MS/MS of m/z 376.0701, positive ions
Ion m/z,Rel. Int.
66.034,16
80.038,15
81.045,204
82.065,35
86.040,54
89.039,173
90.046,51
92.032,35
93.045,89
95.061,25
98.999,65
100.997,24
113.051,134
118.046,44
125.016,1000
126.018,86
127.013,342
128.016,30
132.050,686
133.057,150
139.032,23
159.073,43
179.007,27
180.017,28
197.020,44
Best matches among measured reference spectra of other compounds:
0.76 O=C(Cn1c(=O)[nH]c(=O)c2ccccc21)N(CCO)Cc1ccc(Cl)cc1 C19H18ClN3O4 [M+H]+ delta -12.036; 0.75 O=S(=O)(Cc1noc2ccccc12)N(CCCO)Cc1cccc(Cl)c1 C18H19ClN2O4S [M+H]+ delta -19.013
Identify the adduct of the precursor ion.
[M+H]+
Mass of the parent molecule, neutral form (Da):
375.0620
Possible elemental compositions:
C10H20Cl2N5O4P (-0.5 ppm), C7H18Cl2F3N7OS (+1.5 ppm), C12H19F2NO6S2 (+1.7 ppm), C15H16ClF2N3O2S (+2.2 ppm), C13H24Cl2NO3PS (+9.8 ppm); 148 CHNOPSFCl formulas within 10 ppm
Elemental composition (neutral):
C15H16ClF2N3O2S
What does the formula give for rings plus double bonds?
8
Structure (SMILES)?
O=S(=O)(c1cnn(CC(F)F)c1)N(Cc1ccc(Cl)cc1)C1CC1
What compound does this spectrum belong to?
N-[(4-chlorophenyl)methyl]-N-cyclopropyl-1-(2,2-difluoroethyl)-1H-pyrazole-4-sulfonamide
Which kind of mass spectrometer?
Bruker timsTOF Pro 2
Energy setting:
60 eV
CCS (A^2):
175.0
